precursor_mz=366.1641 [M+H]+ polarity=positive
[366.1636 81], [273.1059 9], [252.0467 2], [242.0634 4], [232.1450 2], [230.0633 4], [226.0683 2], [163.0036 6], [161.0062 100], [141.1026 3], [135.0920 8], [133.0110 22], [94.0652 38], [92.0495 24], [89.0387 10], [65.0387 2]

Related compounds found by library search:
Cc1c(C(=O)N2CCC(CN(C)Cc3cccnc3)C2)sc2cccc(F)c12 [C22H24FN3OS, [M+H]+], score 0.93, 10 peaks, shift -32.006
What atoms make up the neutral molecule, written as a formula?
C21H23N3OS
Major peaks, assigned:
161.0062 C9H5OS+; 94.0652 C6H8N+; 92.0495 C6H6N+
List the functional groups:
amide; tertiary amine; benzene ring; pyridine; pyrrolidine; thiophene
Putative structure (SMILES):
CN(Cc1cccnc1)CC1CCN(C(=O)c2cc3ccccc3s2)C1
Compound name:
{[1-(1-benzothiophene-2-carbonyl)pyrrolidin-3-yl]methyl}(methyl)[(pyridin-3-yl)methyl]amine
MS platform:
Bruker timsTOF Pro 2
Energy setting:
stepped 20/40/60 eV
Collision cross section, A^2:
183.9
